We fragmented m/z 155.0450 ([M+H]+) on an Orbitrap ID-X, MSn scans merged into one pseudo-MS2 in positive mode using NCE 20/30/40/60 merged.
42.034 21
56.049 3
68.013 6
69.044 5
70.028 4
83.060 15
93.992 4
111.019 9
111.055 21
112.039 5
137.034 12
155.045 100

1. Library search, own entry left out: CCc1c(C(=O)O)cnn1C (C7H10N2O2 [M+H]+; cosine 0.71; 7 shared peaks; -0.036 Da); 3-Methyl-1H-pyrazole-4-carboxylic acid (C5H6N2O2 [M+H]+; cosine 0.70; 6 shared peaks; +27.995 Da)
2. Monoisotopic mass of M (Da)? 154.0378
3. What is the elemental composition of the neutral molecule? C6H6N2O3
4. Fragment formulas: 137.034 C6H5N2O2+; 111.055 C5H7N2O+; 111.019 C4H3N2O2+; 83.060 C4H7N2+; 69.044 C3H5N2+
5. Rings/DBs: 5
6. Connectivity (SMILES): O=C(O)c1cnn2c1OCC2
